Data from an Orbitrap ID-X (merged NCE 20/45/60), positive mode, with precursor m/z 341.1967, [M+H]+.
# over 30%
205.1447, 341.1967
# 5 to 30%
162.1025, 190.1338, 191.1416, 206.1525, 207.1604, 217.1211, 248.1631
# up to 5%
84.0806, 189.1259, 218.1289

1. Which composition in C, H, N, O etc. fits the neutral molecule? C19H24N4O2
2. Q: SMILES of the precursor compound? Cc1cc(CNC(=O)COc2ccccc2)nc(N2CCCCC2)n1
